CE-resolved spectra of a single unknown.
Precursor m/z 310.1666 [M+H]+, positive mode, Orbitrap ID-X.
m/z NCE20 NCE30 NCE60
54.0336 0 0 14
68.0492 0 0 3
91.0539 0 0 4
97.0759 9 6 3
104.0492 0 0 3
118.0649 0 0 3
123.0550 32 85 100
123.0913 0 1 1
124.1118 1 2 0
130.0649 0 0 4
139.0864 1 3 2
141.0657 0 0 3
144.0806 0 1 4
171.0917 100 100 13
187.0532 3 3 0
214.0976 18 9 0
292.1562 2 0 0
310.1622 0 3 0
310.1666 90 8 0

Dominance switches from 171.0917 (C11H11N2+) to 123.0550 (C6H7N2O+) across the collision energy range.
Major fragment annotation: 214.0976 C12H12N3O+; 171.0917 C11H11N2+; 123.0550 C6H7N2O+; 54.0336 C3H4N+. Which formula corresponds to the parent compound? C17H19N5O. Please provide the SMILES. Cc1cc(C(=O)NCCc2ccn(-c3ccccc3)n2)n(C)n1.
